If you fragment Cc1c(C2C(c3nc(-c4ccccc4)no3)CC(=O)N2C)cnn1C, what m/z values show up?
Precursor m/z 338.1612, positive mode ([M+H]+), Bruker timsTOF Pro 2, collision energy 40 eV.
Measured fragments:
large (30-100%): 123.056 133.077 [C8H9N2+] 145.040 [C8H5N2O+]
medium (5-30%): 77.039 [C6H5+] 97.077 [C5H9N2+] 135.092 [C8H11N2+] 138.103 [C7H12N3+] 161.072 [C9H9N2O+] 192.114 [C10H14N3O+]
small (0-5%): 96.045 [C5H6NO+] 107.061 [C6H7N2+] 131.061 [C8H7N2+] 132.045 149.072 [C8H9N2O+] 225.114 [C13H13N4+]
